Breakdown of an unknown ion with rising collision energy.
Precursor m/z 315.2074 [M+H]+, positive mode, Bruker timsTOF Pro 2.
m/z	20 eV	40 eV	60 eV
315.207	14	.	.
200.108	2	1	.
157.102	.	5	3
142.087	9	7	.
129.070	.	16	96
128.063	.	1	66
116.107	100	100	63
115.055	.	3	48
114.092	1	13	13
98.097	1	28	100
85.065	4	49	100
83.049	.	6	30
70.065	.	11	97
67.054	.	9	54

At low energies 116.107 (C6H14NO+) dominates the spectrum; 98.097 (C6H12N+) does so at high energies.
Assigned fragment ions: 129.070 C10H9+, 128.063 C10H8+, 116.107 C6H14NO+, 115.055 C9H7+, 114.092 C6H12NO+, 98.097 C6H12N+, 85.065 C5H9O+, 83.049 C5H7O+
What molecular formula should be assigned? C19H26N2O2
Candidate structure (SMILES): CN(CC1CCCO1)C(=O)NCC1CC12CCc1ccccc12
